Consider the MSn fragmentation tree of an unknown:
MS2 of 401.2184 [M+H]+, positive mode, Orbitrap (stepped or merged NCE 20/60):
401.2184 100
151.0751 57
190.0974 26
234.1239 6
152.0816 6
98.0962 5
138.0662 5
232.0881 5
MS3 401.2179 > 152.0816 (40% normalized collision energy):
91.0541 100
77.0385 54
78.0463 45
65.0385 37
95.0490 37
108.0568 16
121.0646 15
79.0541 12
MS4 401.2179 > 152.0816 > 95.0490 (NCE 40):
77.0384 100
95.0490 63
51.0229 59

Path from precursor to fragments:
C21H29N4O4+ -(C14H19NO3)-> C7H10N3O+ -(CH3N3)-> C6H7O+
- Provide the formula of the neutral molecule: C21H28N4O4
- Predicted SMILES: COc1cc(CNC(=O)CC2CCN(c3ccnc(OC)n3)CC2)cc(OC)c1
- Any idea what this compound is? N-[(3,5-DIMETHOXYPHENYL)METHYL]-2-[1-(2-METHOXYPYRIMIDIN-4-YL)PIPERIDIN-4-YL]ACETAMIDE
